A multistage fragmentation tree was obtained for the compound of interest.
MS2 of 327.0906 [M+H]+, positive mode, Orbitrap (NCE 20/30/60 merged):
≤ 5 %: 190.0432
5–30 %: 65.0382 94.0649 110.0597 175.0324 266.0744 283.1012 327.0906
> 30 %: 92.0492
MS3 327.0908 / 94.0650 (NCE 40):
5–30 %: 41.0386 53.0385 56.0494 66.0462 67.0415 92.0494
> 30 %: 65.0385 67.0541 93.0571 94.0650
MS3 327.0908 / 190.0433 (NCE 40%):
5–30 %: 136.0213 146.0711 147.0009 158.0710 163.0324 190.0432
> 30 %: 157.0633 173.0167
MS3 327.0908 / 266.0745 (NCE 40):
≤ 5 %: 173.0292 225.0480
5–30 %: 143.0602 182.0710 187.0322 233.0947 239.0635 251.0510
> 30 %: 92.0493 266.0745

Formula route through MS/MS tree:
C16H15N4O2S+, minus C10H7N3O2S gives C6H8N+
C16H15N4O2S+, minus C7H7NO2 gives C9H8N3S+
C16H15N4O2S+, minus CH3NO2 gives C15H12N3S+
Formula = C16H14N4O2S
Smiles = n1ccnc(-c2cccs2)c1CNC(=O)OCc1cccnc1
